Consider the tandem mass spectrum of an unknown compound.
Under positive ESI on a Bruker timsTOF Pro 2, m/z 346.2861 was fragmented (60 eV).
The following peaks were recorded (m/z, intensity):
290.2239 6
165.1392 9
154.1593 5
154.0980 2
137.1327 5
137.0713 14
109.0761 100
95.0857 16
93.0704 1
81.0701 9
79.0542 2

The [M+H]+ assignment implies a neutral mass of 346.2861 - 1.0073 = 345.2788 Da.
6 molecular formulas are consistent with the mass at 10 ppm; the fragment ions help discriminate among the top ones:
C18H36FN3O2 -1.0 ppm, 21%
C21H35N3O +2.3 ppm, 100%
C14H32FN9 +6.8 ppm, 87%
Scoring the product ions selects C21H35N3O (mass error +2.3 ppm, RDBE 6).
Assigned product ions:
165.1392 C10H17N2+, loss of C11H19NO
137.0713 C7H9N2O+, loss of C14H27N
109.0761 C6H9N2+, loss of C15H27NO
95.0857 C7H11+, loss of C14H25N3O
81.0701 C6H9+, loss of C15H27N3O
Which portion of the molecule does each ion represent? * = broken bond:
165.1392 *Cc1c(C)nn(CC(C)C)c1C
137.0713 *C(=O)Cc1c(C)nn(*)c1C
Correct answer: Cc1nn(CC(C)C)c(C)c1CC(=O)N1CC2(C)CC1CC(C)(C)C2 with formula C21H35N3O
